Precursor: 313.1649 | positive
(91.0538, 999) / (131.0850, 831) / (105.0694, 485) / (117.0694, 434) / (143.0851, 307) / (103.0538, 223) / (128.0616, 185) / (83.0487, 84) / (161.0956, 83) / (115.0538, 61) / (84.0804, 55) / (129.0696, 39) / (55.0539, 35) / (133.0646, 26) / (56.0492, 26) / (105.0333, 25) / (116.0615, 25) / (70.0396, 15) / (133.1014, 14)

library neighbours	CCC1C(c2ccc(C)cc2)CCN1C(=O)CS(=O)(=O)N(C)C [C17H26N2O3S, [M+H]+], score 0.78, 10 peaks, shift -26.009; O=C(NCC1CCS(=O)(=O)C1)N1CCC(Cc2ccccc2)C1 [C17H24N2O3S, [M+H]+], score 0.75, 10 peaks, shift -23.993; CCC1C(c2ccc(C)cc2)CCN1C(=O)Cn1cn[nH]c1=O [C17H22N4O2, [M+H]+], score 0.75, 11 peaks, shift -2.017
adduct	[M+H]+
formula	C17H20N4O2
fragments	143.0851 C11H11+; 131.0850 C10H11+; 117.0694 C9H9+; 105.0694 C8H9+; 91.0538 C7H7+
smiles	O=C(N1CC(n2nccn2)C1)C1(c2ccccc2)CCOCC1
instrument	Orbitrap ID-X
collision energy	NCE 60%
